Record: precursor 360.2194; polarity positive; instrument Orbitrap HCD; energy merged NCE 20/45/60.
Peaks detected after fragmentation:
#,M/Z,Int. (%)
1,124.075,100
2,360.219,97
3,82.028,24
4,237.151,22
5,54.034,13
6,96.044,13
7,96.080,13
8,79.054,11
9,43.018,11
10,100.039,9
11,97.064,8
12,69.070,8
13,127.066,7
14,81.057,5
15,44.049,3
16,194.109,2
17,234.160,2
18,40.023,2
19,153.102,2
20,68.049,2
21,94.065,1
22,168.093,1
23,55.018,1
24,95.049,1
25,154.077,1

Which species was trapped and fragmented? [M+H]+. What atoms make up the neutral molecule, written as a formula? C19H26FN5O. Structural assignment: CCc1ncnc(N2CC3CN(Cc4ncoc4C(C)C)CC3C2)c1F.
